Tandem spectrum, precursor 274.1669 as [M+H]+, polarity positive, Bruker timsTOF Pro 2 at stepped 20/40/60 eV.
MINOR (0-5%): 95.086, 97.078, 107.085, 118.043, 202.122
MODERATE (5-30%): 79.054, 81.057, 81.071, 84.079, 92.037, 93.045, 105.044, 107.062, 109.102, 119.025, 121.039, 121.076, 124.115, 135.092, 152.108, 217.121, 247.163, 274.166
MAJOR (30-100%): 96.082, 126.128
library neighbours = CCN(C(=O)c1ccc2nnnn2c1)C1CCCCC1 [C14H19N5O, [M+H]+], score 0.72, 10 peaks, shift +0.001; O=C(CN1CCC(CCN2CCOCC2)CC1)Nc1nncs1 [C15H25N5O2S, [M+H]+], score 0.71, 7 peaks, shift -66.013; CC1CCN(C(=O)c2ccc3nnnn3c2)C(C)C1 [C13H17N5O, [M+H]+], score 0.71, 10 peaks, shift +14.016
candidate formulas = C14H19N5O (+2.4 ppm), C13H24ClN3O (-4.3 ppm), C8H21F2N5O3 (-5.9 ppm), C9H19F4N5 (+7.2 ppm), C11H23N5OS (-9.9 ppm); 10 CHNOPSFCl formulas within 10 ppm
formula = C14H19N5O
fragments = 126.128 C8H16N+; 96.082 C6H10N+; 81.057 C5H7N+
rdbe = 8
groups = amide, pyridine
smiles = CCC1CCCCCN1C(=O)c1ccc2nnnn2c1
